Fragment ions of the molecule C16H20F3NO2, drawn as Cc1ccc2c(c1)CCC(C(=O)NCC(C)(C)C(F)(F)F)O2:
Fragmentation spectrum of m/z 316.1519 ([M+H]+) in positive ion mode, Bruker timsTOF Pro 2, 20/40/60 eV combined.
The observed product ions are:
77.0393(46),91.0547(155) = C7H7+,117.0704(66) = C9H9+,119.0860(278) = C9H11+,121.0653(120) = C8H9O+,132.0574(43) = C9H8O+,142.0843(83) = C5H11F3N+,147.0813(1000),196.0951(43) = C8H13F3NO+,316.1526(321) = C16H21F3NO2+
